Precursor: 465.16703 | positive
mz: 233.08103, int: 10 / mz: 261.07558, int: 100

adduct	[M+H]+
neutral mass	464.1584
formula	C25H24N2O7
fragments	261.07558 C14H13O5+, 233.08103 C13H13O4+
class	Carboxylic acids and derivatives
smiles	COc1cc2oc(=O)c(CC(=O)NC(Cc3c[nH]c4ccccc34)C(=O)O)c(C)c2cc1OC
instrument	Orbitrap ID-X
collision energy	NCE 15%
